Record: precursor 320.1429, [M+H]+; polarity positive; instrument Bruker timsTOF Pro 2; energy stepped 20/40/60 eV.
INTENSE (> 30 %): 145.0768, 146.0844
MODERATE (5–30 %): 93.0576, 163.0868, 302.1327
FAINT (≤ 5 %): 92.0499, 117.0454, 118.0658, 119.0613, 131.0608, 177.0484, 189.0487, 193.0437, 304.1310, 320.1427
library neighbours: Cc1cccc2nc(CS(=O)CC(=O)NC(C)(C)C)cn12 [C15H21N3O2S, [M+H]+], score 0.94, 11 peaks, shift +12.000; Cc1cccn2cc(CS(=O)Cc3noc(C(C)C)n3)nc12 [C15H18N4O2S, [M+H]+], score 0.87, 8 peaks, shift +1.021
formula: C16H21N3O2S
fragments: 302.1327 C16H20N3OS+; 146.0844 C9H10N2+; 145.0768 C9H9N2+
smiles: CCN(C(=O)CS(=O)Cc1cn2c(C)cccc2n1)C1CC1
